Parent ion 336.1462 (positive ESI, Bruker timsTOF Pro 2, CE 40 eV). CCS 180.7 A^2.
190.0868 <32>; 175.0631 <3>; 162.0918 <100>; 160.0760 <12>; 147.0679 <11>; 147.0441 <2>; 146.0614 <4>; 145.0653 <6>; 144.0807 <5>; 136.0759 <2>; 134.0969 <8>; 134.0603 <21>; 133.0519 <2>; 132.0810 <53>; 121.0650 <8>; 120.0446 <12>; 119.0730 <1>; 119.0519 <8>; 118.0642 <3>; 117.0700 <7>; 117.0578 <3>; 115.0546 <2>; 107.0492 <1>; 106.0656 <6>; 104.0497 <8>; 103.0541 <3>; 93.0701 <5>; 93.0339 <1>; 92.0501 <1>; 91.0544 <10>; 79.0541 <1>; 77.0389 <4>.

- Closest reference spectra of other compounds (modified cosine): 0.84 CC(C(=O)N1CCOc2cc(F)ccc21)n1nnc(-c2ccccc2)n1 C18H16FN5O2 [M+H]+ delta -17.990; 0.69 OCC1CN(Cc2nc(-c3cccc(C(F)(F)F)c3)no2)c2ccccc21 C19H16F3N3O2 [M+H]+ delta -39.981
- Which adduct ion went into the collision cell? [M+H]+
- Formulas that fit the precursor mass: C15H18FN5O3 (-1.3 ppm), C18H17N5O2 (+2.1 ppm), C13H23FN3O4P (-6.3 ppm), C15H21N5O2S (-8.0 ppm), C12H21F4NO5 (+10.0 ppm); 50 CHNOPSFCl formulas within 10 ppm
- Give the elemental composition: C18H17N5O2
- Compound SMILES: CC(C(=O)N1CCOc2ccccc21)n1nnc(-c2ccccc2)n1
